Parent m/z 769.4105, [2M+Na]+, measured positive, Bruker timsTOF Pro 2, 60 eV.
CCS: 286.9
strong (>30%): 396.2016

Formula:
C19H27N5O3
Annotated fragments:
396.2016 C19H27N5NaO3+
